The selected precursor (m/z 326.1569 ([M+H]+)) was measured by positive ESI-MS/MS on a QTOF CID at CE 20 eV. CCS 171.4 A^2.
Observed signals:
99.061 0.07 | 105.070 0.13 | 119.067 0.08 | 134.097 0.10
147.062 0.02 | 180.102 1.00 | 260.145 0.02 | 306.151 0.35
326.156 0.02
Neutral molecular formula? C17H21F2NO3
SMILES: O=C(O)CN(CCc1ccccc1)C(=O)C1CCC(F)(F)CC1
